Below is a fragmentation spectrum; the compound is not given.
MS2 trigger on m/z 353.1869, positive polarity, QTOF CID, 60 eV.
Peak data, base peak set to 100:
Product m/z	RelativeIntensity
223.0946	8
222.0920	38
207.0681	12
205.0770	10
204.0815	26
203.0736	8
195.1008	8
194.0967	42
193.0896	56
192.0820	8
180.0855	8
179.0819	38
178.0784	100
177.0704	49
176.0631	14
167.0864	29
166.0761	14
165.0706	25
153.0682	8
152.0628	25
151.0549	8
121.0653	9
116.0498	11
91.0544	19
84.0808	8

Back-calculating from [M+H]+, 353.1869 - 1.0073 yields a neutral mass of 352.1796 Da.
For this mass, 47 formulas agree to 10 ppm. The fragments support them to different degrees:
C21H24N2O3 +2.6 ppm, 92%
C19H21FN6 -4.4 ppm, 84%
C14H21FN8O2 +7.0 ppm, 70%
C16H22F2N6O -7.6 ppm, 68%
Highest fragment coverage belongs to C21H24N2O3, which deviates by +2.6 ppm and has RDBE 11.
MS2 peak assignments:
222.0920 C15H12NO+, loss of C6H13NO2
204.0815 C15H10N+, loss of C6H15NO3
194.0967 C14H12N+, loss of C7H13NO3
193.0896 C14H11N+, loss of C7H14NO3
91.0544 C7H7+, loss of C14H18N2O3; benzyl/tropylium
Suggested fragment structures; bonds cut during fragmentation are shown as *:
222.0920 *Cc1cccc(NC(=O)C(*)c2ccccc2)c1
ID: c1cccc(C(OC)C(=O)Nc2cccc(CN3CCCCC3=O)c2)c1  FORMULA: C21H24N2O3
